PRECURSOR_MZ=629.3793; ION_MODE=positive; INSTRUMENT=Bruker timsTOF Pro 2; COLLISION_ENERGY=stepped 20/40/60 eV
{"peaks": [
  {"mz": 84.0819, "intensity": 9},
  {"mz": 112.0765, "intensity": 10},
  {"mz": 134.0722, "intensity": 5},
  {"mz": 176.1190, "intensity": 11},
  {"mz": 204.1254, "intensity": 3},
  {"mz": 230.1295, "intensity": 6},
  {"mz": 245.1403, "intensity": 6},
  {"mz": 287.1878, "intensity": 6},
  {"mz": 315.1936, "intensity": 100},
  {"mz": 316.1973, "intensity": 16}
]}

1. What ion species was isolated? [2M+H]+
2. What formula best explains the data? C16H22N6O
3. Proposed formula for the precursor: C32H45N12O2+
4. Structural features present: amide; secondary amine; benzene ring; piperidine
5. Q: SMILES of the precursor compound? CC(C)n1nnnc1-c1cccc(NC(=O)C2CCCNC2)c1
